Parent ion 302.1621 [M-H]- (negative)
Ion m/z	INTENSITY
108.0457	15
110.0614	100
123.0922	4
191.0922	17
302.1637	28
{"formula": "C15H21N5O2", "precursor_ion": "C15H20N5O2-", "rdbe": "8", "smiles": "N#CC1(C(=O)Nc2ncn(C3CCCCC3)n2)CCOCC1", "instrument": "Bruker timsTOF Pro 2", "collision_energy": "20/40/60 eV combined", "ccs": "184.3"}
